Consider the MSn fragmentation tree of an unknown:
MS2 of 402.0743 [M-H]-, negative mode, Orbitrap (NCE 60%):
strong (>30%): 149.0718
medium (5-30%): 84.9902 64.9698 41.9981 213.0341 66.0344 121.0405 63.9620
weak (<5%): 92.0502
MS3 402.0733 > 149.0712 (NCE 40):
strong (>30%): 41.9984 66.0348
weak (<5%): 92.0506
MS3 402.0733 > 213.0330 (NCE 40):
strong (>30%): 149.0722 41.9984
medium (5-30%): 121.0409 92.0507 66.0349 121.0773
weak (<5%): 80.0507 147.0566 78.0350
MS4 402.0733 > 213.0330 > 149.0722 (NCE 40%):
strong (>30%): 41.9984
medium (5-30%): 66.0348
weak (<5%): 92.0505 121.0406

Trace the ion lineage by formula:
C16H15F3N3O4S- -(C8H6F3NO3S)-> C8H9N2O-
C16H15F3N3O4S- -(C8H6F3NO)-> C8H9N2O3S- -(O2S)-> C8H9N2O-
What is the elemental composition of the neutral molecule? C16H16F3N3O4S. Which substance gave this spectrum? 1-OXO-N-{[4-(TRIFLUOROMETHOXY)PHENYL]METHYL}-1H,2H,3H,4H,5H-PYRROLO[1,2-A][1,4]DIAZEPINE-8-SULFONAMIDE. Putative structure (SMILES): O=C1NCCCn2cc(S(=O)(=O)NCc3ccc(OC(F)(F)F)cc3)cc21.
